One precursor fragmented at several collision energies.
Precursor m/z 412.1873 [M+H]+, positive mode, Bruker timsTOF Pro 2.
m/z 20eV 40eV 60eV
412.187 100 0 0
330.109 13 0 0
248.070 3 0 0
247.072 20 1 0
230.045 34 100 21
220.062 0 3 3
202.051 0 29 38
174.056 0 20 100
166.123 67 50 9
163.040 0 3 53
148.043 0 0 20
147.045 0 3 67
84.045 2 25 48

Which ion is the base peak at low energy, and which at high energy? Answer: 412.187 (C22H26N3O5+) and 174.056 (C10H8NO2+), respectively.
1. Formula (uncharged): C22H25N3O5
2. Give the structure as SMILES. O=C(NC1CC(=O)N(C2CCCCC2)C1)c1ncoc1-c1ccc2c(c1)OCCO2
